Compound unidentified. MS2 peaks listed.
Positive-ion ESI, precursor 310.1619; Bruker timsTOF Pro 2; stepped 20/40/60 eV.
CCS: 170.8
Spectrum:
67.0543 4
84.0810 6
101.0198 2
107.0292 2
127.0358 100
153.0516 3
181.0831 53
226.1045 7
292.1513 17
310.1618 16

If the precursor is [M+H]+, then M = 310.1619 - 1.0073 = 309.1546 Da.
formula_candidates=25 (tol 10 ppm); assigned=C17H21F2NO2; error=+1.9 ppm; rdbe=7
Major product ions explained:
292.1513 C17H20F2NO+, loss of water (H2O)
226.1045 C12H14F2NO+, loss of C5H8O
181.0831 C11H11F2+, loss of C6H11NO2
127.0358 C7H5F2+, loss of C10H17NO2
84.0810 C5H10N+, loss of C12H12F2O2
67.0543 C5H7+, loss of C12H15F2NO2
Suggested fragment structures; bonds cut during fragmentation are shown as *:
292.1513 *C1CCCC1NC(=O)C1(c2cc(F)cc(F)c2)CCCC1
226.1045 *NC(=O)C1(c2cc(F)cc(F)c2)CCCC1
181.0831 *C1(c2cc(F)cc(F)c2)CCCC1
84.0810 *NC1CCCC1*
Compound: O=C(NC1CCCC1O)C1(c2cc(F)cc(F)c2)CCCC1; Formula: C17H21F2NO2
Isomers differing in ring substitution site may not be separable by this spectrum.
